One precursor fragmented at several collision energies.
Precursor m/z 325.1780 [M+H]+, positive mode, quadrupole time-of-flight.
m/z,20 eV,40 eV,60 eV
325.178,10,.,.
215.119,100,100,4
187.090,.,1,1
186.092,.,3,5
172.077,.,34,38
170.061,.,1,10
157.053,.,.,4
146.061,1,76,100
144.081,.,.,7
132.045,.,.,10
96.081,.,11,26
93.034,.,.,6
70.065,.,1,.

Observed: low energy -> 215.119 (C13H15N2O+) base peak; high energy -> 146.061 (C9H8NO+) base peak.
{"fragments": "215.119 C13H15N2O+, 172.077 C11H10NO+, 170.061 C11H8NO+, 146.061 C9H8NO+, 96.081 C6H10N+", "formula": "C17H20N6O", "smiles": "c1ccc2oc(C3CCCN(Cc4nnnn4C4CC4)C3)nc2c1"}
